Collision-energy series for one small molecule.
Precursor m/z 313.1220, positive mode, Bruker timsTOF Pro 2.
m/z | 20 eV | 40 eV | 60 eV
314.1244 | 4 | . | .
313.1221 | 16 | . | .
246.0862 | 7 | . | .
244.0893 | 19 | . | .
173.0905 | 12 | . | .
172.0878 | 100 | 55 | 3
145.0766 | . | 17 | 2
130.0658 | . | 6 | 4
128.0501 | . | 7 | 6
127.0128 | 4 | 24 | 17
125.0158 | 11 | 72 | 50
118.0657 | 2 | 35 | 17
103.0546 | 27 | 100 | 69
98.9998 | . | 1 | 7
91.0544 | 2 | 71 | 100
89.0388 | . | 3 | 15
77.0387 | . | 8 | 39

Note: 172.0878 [C10H10N3+] is the top peak at low CE, replaced by 91.0544 [C7H7+] once the energy is high.
Adduct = [M+H]+
Fragments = 244.0893 C15H15ClN+; 172.0878 C10H10N3+; 125.0158 C7H6Cl+; 118.0657 C8H8N+; 103.0546 C8H7+; 91.0544 C7H7+; 89.0388 C7H5+; 77.0387 C6H5+
Formula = C17H17ClN4
Smiles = Clc1cccc(CNC(Cn2cncn2)c2ccccc2)c1
